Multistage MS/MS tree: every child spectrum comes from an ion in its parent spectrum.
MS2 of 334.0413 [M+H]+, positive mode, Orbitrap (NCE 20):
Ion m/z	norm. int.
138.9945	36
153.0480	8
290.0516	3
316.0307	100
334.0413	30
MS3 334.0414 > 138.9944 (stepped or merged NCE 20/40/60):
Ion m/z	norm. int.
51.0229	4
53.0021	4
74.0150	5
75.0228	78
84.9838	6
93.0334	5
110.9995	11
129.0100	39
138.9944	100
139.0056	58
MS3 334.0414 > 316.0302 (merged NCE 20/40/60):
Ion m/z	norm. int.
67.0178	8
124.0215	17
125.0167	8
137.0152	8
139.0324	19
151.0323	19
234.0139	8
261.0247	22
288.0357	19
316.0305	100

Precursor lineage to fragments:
C15H13ClN3O2S+ -(C8H9N3OS)-> C7H4ClO+
C15H13ClN3O2S+ -(H2O)-> C15H11ClN3OS+
Formula: C15H12ClN3O2S
Smiles: Cc1nc2scc(C)n2c(=O)c1NC(=O)c1ccc(Cl)cc1
